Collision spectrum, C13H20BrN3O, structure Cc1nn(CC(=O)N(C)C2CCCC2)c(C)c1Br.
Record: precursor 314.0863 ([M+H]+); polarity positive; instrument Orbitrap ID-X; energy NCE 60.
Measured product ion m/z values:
mz 186.987 abund 100 "C6H8BrN2+"
mz 108.068 abund 8 "C6H8N2+"
mz 159.976 abund 7
mz 107.060 abund 7 "C6H7N2+"
mz 69.070 abund 6 "C5H9+"
mz 145.960 abund 6
mz 81.057 abund 6 "C5H7N+"
mz 79.054 abund 5 "C6H7+"
